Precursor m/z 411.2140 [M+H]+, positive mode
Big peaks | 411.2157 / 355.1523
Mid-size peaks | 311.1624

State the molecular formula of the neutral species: C21H26N6O3
What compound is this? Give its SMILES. CN(CCNc1ccc2ncc(-c3ccc(C(N)=O)cc3)n2n1)C(=O)OC(C)(C)C
Instrument: Orbitrap ID-X
Collision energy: NCE 20%
